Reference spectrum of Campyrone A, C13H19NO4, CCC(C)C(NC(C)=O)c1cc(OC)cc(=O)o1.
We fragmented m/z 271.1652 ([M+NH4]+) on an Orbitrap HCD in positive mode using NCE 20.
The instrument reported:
small peaks	125.0235 156.0656
mid-size peaks	195.1017 198.0761 254.1385
big peaks	212.1283
